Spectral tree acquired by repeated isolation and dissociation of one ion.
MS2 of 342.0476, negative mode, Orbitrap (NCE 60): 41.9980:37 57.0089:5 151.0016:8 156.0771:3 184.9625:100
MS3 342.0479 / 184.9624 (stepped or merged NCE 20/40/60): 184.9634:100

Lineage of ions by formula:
C14H14ClFN3O2S-, minus C6H11N3O2 gives C8H3ClFS-
Q: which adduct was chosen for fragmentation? [M-H]-. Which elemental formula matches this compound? C14H15ClFN3O2S. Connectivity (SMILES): c1c(F)ccc2c(Cl)c(C(=O)NNC(=O)NCCCC)sc12.
